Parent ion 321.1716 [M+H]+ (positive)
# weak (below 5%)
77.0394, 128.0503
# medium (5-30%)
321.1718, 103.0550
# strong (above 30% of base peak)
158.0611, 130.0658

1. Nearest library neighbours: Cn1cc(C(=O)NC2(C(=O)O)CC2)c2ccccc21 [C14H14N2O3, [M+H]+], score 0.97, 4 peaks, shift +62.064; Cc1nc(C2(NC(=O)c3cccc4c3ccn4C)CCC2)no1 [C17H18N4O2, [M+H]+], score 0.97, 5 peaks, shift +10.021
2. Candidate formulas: C19H20N4O (+1.9 ppm), C8H23ClF2N8O (-2.6 ppm), C9H21FN10S (-3.8 ppm), C15H28O5S (-4.4 ppm); 30 CHNOPSFCl formulas within 10 ppm
3. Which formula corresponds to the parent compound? C19H20N4O
4. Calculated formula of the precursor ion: C19H21N4O+
5. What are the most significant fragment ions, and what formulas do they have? 158.0611 C10H8NO+; 130.0658 C9H8N+; 128.0503 C9H6N+; 77.0394 C6H5+
6. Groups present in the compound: amide, benzene ring, pyridine, indole, pyrrolidine
7. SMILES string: Cn1ccc2ccc(C(=O)Nc3cccnc3N3CCCC3)cc21
8. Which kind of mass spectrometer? Bruker timsTOF Pro 2
9. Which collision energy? 20/40/60 eV combined
10. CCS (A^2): 182.1
